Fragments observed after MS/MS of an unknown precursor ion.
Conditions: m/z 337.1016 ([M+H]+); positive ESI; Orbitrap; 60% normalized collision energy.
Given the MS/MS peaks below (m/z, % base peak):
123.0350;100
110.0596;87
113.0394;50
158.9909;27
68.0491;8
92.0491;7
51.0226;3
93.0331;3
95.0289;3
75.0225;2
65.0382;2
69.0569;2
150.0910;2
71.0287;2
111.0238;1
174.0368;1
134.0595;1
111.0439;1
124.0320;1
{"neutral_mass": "336.0944", "precursor_ion": "C16H18FN2O3S+", "fragments": "158.9909 C6H4FO2S+; 110.0596 C6H8NO+; 68.0491 C4H6N+", "formula": "C16H17FN2O3S", "rdbe": "9", "groups": "sulfonamide, benzene ring, pyridine, pyrrolidine, aryl fluoride", "smiles": "Cc1cccc(OC2CCN(S(=O)(=O)c3ccc(F)cc3)C2)n1"}
